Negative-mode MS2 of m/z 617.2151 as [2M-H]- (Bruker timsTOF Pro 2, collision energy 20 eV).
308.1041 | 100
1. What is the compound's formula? C17H15N3O3
2. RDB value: 12
